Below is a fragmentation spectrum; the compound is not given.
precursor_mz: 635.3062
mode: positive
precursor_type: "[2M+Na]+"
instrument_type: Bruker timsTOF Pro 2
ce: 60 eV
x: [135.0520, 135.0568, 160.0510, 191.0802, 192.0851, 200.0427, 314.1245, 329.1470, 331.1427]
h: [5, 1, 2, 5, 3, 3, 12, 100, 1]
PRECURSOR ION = C32H44N4NaO8+
FORMULA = C16H22N2O4
GROUPS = amide; methoxy; benzene ring; pyrrolidine
SMILES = COc1cc(C)ccc1OCCC(=O)N1CCC(C(N)=O)C1
